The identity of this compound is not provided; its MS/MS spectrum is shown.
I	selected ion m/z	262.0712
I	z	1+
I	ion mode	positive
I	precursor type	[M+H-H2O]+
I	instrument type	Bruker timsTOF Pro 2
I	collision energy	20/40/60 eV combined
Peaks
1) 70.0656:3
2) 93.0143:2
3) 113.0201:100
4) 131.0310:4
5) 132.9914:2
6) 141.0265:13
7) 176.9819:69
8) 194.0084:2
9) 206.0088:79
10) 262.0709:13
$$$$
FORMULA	C11H15F2NO3S
SMILES	CCCC(O)CNS(=O)(=O)c1cc(F)cc(F)c1
